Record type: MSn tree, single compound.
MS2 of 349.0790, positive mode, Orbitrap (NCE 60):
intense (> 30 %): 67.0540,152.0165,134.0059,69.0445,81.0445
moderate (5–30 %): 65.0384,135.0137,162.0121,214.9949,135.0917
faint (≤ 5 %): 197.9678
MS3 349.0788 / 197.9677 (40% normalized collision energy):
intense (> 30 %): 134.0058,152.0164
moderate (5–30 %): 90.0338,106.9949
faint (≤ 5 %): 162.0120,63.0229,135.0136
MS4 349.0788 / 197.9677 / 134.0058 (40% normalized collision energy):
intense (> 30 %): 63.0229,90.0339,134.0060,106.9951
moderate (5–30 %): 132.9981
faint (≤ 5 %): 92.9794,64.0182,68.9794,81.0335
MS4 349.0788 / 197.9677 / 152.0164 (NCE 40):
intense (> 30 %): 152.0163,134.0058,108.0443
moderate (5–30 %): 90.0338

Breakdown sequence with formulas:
C15H17N4O2S2+, minus C8H13N3 gives C7H4NO2S2+, minus O2S gives C7H4NS+
Q: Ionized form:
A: [M+H]+
Q: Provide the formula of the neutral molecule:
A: C15H16N4O2S2
Q: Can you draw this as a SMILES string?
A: O=S(=O)(NC1CC(Cn2cccn2)C1)c1cnc2ccsc2c1
